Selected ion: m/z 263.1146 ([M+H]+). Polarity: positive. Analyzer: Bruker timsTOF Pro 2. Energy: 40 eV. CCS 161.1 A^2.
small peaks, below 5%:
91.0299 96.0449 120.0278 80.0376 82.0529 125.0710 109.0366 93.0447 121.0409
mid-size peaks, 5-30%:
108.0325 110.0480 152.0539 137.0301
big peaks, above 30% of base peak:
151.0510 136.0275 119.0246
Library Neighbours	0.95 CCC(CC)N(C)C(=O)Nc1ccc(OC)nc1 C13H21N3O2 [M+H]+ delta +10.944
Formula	C12H14N4O3
Fragments	151.0510 C7H7N2O2+, 136.0275 C6H4N2O2+, 119.0246 C6H3N2O+
Smiles	C(NC(=O)Nc1ccc(OC)nc1)c1cc(C)no1
